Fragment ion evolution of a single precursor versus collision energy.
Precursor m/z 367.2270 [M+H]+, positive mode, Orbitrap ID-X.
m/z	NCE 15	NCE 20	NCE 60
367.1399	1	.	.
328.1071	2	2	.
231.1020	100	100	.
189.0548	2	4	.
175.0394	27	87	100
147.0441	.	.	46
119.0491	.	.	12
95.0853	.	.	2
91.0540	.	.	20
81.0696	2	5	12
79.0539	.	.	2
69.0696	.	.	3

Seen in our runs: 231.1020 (C14H15O3+) tops the low-energy scan, 175.0394 (C10H7O3+) tops the high-energy scan.
Q: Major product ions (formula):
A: 231.1020 C14H15O3+, 175.0394 C10H7O3+, 147.0441 C9H7O2+, 119.0491 C8H7O+, 91.0540 C7H7+, 81.0696 C6H9+
Q: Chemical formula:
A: C24H30O3
Q: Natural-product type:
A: Shikimates and Phenylpropanoids; Coumarins; Simple coumarins
Q: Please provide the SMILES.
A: CC(C)=CCCC(C)=CCOc1ccc2ccc(=O)oc2c1CC=C(C)C
Q: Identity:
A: O-geranylosthenol
